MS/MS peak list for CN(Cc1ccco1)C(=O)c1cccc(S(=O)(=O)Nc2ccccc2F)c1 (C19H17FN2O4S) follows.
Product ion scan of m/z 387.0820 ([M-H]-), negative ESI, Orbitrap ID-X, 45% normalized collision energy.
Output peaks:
ions = [(109.0328,17),(110.0406,100,"C6H5FN-"),(174.0024,16),(186.0716,25),(243.0932,20),(249.0258,49),(307.0551,75,"C17H11N2O2S-"),(387.0818,27,"C19H16FN2O4S-")]
